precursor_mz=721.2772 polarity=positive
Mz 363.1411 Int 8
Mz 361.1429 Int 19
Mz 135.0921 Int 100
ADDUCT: [2M+H]+
NEUTRAL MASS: 360.1353
FORMULA: C18H21ClN4O2
SMILES: CC(NC(=O)c1ccccc1Cl)C(=O)NC1CCCc2c1cnn2C
INSTRUMENT: Bruker timsTOF Pro 2
COLLISION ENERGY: 20/40/60 eV combined
CCS: 249.6
